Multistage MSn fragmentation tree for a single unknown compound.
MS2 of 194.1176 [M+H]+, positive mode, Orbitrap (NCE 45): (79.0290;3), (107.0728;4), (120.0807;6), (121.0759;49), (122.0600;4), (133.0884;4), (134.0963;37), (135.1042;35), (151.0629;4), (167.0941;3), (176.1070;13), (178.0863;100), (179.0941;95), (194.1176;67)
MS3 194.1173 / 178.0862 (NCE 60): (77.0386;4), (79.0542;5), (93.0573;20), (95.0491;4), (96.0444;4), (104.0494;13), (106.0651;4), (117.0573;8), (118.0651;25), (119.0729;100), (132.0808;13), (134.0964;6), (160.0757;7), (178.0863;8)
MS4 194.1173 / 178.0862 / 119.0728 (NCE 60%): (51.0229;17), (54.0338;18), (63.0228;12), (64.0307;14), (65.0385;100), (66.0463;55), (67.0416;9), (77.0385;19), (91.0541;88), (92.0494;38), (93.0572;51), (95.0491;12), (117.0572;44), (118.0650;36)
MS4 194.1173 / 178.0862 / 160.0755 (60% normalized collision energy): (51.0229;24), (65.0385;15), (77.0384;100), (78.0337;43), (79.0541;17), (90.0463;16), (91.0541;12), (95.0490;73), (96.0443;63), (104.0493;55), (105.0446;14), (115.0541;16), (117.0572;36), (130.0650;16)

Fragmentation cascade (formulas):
C11H16NO2+, minus CH4 gives C10H12NO2+, minus C2H3O2 gives C8H9N+
C11H16NO2+, minus CH4 gives C10H12NO2+, minus H2O gives C10H10NO+
1. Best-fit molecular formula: C11H15NO2
2. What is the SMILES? CCc1nc(C(C)C)ccc1C(=O)O
